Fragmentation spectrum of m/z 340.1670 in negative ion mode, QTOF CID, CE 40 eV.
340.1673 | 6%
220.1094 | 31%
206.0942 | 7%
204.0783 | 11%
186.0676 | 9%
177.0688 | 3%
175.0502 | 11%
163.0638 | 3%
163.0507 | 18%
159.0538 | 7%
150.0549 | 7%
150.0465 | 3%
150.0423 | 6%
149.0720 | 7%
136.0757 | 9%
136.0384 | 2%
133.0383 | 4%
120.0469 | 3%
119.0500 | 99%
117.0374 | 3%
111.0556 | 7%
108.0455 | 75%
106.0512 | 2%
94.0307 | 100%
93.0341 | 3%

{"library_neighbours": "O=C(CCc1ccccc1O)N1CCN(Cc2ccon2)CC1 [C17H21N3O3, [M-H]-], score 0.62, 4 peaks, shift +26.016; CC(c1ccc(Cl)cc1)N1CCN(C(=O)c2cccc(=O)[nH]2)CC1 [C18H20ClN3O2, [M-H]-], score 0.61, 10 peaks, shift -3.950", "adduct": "[M-H]-", "candidate_formulas": "C19H23N3O3 (+1.0 ppm), C12H28N3O6P (+7.9 ppm), C16H33Cl2NS (+9.4 ppm); 42 CHNOPSFCl formulas within 10 ppm", "formula": "C19H23N3O3", "precursor_ion": "C19H22N3O3-", "rdbe": "10", "smiles": "COc1ccccc1C(C)N1CCN(C(=O)c2cccc(=O)[nH]2)CC1", "name": "6-{4-[1-(2-methoxyphenyl)ethyl]piperazine-1-carbonyl}-1,2-dihydropyridin-2-one"}
